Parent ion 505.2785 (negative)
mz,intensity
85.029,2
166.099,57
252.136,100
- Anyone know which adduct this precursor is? [2M-H]-
- neutral_monoisotopic_mass: 253.1426
- What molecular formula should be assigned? C12H19N3O3
- Assigned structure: CC(CNC(=O)c1cc(C(C)(C)C)n[nH]1)C(=O)O
- Instrument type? Bruker timsTOF Pro 2
- Energy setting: 40 eV
- CCS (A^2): 221.4
